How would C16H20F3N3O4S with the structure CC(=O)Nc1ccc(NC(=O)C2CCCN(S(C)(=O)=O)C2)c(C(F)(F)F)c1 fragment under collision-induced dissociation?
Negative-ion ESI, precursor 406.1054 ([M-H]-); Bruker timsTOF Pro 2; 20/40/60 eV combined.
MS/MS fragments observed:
(120.013, 6) <C3H6NO2S->
(177.047, 3) <C9H6FN2O->
(182.030, 2)
(197.053, 11) <C9H7F2N2O->
(201.029, 2) <C8H4F3N2O->
(217.060, 13) <C9H8F3N2O->
(226.098, 2)
(253.085, 3)
(268.109, 6)
(328.128, 100) <C15H17F3N3O2->
(406.105, 91) <C16H19F3N3O4S->
